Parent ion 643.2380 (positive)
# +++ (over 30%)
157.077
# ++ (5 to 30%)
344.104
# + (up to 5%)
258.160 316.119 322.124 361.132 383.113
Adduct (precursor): [2M+H]+
Neutral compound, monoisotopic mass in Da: 321.1147
Best-fit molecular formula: C15H19N3O3S
Peak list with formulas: 157.077 C10H9N2+
Propose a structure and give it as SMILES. CC(C(=O)N(C)C)S(=O)(=O)Cc1ccc(-n2cccn2)cc1
Instrument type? Bruker timsTOF Pro 2
Collision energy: 40 eV
CCS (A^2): 243.8
